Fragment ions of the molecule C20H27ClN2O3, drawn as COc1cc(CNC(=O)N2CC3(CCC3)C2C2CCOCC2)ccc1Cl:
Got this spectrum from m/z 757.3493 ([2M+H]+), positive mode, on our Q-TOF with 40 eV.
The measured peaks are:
- 227.0607|367
- 215.0605|98
- 182.1539|805 [C11H20NO+]
- 165.1292|175 [C11H17O+]
- 155.0266|1000 [C8H8ClO+]
- 147.1166|204 [C11H15+]
- 121.1038|108
CCS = 263.3
